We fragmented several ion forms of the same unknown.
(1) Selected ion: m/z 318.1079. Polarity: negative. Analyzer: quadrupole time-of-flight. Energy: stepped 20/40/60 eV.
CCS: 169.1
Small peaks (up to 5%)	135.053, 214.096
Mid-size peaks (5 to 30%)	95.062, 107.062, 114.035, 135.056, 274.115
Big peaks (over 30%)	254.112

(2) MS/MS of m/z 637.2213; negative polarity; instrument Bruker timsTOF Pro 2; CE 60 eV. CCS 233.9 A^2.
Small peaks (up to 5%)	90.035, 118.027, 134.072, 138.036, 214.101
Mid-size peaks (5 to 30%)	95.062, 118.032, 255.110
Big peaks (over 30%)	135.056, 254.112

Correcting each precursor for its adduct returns 319.1152 from 318.1079 as [M-H]-, 319.1143 from 637.2213 as [2M-H]-.
Q: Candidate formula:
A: C13H16F3N3O3
Q: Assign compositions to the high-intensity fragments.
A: from the [2M-H]- precursor, 135.056 C7H7N2O-
Q: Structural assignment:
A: Cc1cc(C)n(CC(=O)N2CCC(C(=O)O)(C(F)(F)F)C2)n1
